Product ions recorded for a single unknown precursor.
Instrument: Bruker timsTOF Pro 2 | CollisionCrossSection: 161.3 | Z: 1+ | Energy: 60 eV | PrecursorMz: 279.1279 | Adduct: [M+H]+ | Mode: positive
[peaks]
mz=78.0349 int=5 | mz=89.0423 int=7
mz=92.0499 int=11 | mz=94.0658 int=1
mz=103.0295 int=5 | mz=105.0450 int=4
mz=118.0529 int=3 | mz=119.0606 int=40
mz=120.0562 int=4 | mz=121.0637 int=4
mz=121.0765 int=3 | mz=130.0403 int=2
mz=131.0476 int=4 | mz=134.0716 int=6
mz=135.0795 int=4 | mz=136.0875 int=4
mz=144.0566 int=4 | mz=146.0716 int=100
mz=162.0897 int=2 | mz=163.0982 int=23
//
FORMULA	C13H18N4OS
SMILES	CCC(SC)C(=O)Nc1ncnc2[nH]c(C)c(C)c12
